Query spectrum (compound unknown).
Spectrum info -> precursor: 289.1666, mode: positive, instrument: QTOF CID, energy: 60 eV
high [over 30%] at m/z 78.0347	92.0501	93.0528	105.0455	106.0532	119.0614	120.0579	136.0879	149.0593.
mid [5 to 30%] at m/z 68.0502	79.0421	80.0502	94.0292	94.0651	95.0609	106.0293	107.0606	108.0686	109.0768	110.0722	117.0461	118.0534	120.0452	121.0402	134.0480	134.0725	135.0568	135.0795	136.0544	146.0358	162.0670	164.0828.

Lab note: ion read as [M+H]+, so M = 289.1666 - 1.0073 = 288.1593 Da.
Candidates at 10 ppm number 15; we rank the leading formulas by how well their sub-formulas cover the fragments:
C15H20N4O2 +2.4 ppm, 99%
C8H17FN10O +7.8 ppm, 89%
C8H20N10S 0.0 ppm, 74%
Since C15H20N4O2 explains more fragment intensity than any rival, it was chosen (+2.4 ppm, RDBE 8).
Annotated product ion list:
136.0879 C7H10N3+, loss of C8H11NO2
120.0579 C6H6N3+, loss of C9H15NO2
119.0614 C7H7N2+, loss of C8H14N2O2
106.0532 C6H6N2+, loss of C9H15N2O2
105.0455 C6H5N2+, loss of C9H16N2O2
92.0501 C6H6N+, loss of C9H15N3O2
78.0347 C5H4N+, loss of C10H17N3O2
On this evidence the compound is 3-(1-ethylcyclobutyl)-1-[3-(furan-2-yl)-1-methyl-1H-pyrazol-5-yl]urea (C15H20N4O2), SMILES c1(-c2ccco2)cc(NC(=O)NC2(CC)CCC2)n(C)n1.
